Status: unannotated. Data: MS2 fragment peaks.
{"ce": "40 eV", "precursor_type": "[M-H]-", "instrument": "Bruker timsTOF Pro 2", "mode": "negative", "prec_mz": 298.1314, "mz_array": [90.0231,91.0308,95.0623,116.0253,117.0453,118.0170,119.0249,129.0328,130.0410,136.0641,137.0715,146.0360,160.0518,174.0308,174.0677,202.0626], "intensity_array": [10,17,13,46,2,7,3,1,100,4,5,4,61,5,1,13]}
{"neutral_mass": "299.1382", "precursor_ion": "C15H16N5O2-", "formula": "C15H17N5O2", "smiles": "Cc1n[nH]c(C)c1C1COCCN1C(=O)c1c[nH]c(C#N)c1"}
